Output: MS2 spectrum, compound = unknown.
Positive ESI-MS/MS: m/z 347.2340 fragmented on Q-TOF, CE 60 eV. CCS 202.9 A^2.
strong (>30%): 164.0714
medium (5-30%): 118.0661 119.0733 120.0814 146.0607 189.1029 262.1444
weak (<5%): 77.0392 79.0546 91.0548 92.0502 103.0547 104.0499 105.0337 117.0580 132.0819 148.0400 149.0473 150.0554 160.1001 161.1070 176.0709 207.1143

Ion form [M+H]+; neutral M computed as 347.2340 - 1.0073 = 346.2267.
The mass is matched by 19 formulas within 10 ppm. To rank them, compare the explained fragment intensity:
C20H30N2O3 +3.1 ppm, 99%
C13H30N8OS +1.1 ppm, 67%
C15H31ClN6O +5.6 ppm, 62%
C14H31N6O2P +6.1 ppm, 28%
C18H27FN6 -4.0 ppm, 27%
The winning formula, C20H30N2O3, shows a +3.1 ppm deviation and RDBE 7.
The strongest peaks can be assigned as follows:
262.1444 C15H20NO3+, loss of C5H11N
189.1029 C11H13N2O+, loss of C9H18O2
164.0714 C9H10NO2+, loss of C11H21NO
146.0607 C9H8NO+, loss of C11H23NO2
120.0814 C8H10N+, loss of C12H21NO3
119.0733 C8H9N+, loss of C12H22NO3
118.0661 C8H8N+, loss of C12H23NO3
Fragment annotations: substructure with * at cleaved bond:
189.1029 *C(=O)c1ccc(N2CCN(*)CC2)cc1
Solution: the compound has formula C20H30N2O3 and SMILES CC(C)N1CCN(c2ccc(C(=O)OCC3CCCCO3)cc2)CC1.
